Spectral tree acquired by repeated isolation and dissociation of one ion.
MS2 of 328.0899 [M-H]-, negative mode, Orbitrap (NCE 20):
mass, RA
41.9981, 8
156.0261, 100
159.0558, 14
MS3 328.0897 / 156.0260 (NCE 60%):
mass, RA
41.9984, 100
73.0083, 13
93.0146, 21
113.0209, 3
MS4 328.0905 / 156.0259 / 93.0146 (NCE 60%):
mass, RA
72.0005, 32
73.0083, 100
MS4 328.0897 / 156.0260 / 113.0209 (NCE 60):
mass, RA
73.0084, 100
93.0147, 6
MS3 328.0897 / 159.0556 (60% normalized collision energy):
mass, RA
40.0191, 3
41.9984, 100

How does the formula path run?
C17H12F2N3O2-, minus C8H5F2NO gives C9H7N2O-
State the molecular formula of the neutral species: C17H13F2N3O2. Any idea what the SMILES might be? O=C(NCCc1nnc(-c2ccccc2)o1)c1ccc(F)c(F)c1.
